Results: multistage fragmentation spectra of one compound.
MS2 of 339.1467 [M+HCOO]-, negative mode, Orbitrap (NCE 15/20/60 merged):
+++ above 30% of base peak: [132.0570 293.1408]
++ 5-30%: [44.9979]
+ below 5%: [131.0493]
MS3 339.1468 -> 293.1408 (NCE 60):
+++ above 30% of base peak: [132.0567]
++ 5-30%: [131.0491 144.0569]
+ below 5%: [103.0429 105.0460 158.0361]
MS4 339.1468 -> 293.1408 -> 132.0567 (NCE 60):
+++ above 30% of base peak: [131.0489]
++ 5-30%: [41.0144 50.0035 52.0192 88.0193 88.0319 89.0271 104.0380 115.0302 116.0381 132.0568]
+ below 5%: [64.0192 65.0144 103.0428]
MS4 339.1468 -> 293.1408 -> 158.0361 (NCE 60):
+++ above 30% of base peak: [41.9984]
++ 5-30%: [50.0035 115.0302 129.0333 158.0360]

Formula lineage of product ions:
C18H19N4O3- -(CH2O2)-> C17H17N4O- -(C10H11NO)-> C7H6N3-
C18H19N4O3- -(CH2O2)-> C17H17N4O- -(C9H13N)-> C8H4N3O-
Q: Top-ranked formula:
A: C17H18N4O
Q: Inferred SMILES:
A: CC(CNC(=O)Nc1ccc2[nH]ncc2c1)c1ccccc1
